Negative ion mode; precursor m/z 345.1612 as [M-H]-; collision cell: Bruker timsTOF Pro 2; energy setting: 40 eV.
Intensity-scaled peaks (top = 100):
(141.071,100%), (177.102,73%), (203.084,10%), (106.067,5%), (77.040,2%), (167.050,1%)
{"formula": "C22H22N2O2", "rdbe": "13", "groups": "amide; benzene ring", "smiles": "CC(NC(=O)Cc1cccc2ccccc12)C(=O)NCc1ccccc1"}
